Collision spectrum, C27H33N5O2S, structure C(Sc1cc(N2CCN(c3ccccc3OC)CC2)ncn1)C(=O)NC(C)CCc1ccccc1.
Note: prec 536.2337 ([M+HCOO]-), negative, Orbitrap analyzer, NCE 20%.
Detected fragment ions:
major (>30%): 44.9976 | moderate (5-30%): 315.1274 [C16H19N4OS-]; 490.2271 [C27H32N5O2S-]
